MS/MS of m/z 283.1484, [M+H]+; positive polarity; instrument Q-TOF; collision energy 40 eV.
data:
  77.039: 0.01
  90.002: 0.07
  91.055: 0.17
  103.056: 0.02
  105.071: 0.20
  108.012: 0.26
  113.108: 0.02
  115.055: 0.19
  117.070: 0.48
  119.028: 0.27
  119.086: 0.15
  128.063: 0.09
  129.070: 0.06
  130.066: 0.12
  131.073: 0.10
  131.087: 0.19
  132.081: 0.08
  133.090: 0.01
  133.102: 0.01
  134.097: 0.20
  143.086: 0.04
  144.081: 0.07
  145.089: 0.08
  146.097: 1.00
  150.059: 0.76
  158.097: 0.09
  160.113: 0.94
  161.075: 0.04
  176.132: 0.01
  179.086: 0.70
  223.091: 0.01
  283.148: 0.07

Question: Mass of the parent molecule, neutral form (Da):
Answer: 282.1402
Question: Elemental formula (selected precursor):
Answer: C14H23N2O2S+
Question: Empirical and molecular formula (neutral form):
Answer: C14H22N2O2S
Question: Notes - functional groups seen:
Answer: tertiary amine; sulfonamide; benzene ring
Question: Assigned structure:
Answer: CCCS(=O)(=O)NCCN1CCc2ccccc2C1
Question: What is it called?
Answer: N-[2-(1,2,3,4-tetrahydroisoquinolin-2-yl)ethyl]propane-1-sulfonamide
